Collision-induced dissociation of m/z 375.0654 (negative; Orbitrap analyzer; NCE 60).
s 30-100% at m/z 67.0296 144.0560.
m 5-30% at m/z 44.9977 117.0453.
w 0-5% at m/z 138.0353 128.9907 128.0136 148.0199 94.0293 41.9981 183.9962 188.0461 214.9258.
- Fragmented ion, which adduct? [M+HCOO]-
- Mass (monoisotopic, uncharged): 330.0684
- Which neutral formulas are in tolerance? C19H10F4O (+1.3 ppm), C16H20ClFS2 (-2.1 ppm), C10H17Cl2FN4O3 (+3.1 ppm), C16H12ClFN4O (-3.5 ppm), C18H15ClO4 (+4.0 ppm); 50 CHNOPSFCl formulas within 5 ppm
- what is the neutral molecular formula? C16H12ClFN4O
- Top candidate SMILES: O=C(NCc1ccc(F)c(Cl)c1)c1ccc(-n2cccn2)nc1
